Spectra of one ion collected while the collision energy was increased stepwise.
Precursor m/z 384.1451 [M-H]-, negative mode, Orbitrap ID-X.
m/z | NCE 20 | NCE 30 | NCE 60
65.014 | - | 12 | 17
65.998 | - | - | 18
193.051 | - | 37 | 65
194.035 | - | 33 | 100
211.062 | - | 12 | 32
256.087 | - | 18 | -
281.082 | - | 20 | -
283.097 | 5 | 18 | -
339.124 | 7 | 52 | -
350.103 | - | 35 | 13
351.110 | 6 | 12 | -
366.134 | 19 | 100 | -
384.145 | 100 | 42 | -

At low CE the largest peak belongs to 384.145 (C22H18N5O2-); by high CE, 194.035 (C11H4N3O-) is largest.
fragments: 366.134 C22H16N5O-, 351.110 C21H13N5O-, 350.103 C21H12N5O-, 339.124 C21H15N4O-, 283.097 C18H11N4-, 281.082 C18H9N4-, 256.087 C17H10N3-, 211.062 C11H7N4O-
formula: C22H19N5O2
smiles: Cc1ccc(C(=O)NC2CC2)cc1-n1ncc(C(=O)c2cccc(C#N)c2)c1N
name: Acumapimod
